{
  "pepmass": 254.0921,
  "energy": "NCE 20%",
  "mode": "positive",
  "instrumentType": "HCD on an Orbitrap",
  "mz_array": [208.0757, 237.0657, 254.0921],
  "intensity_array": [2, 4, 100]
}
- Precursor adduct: [M+H]+
- Elemental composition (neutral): C14H11N3O2
- Annotate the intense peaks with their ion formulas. 237.0657 C14H9N2O2+
- Functional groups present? carboxylic acid, benzene ring, pyridine, pyrazole
- Resolved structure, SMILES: Cc1nn(-c2ccccc2)c2ncc(C(=O)O)cc12
